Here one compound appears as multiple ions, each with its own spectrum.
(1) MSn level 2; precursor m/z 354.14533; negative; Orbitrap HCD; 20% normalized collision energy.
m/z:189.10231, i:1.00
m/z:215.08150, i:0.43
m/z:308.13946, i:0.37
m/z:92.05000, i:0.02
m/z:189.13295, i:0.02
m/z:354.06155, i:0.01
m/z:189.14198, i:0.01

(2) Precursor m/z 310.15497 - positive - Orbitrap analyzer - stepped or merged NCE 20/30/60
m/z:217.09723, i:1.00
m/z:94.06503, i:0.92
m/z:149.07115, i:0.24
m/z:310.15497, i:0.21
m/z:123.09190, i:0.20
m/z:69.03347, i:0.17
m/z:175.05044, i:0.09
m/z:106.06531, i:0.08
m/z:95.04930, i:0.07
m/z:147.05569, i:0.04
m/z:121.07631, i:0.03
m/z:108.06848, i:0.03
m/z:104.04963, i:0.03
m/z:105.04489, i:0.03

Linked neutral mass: 309.1471 from 354.14533 as [M+HCOO]-; 309.1477 from 310.15497 as [M+H]+
{"formula": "C18H19N3O2", "fragments": "from the [M+H]+ precursor, 217.09723 C12H13N2O2+; 149.07115 C8H9N2O+; 123.09190 C7H11N2+; 94.06503 C6H8N+; 69.03347 C4H5O+", "smiles": "Cc1c(NC(=O)Nc2ccccc2)cccc1NC(=O)C1CC1", "name": "N-{3-[(anilinocarbonyl)amino]-2-methylphenyl}cyclopropanecarboxamide"}
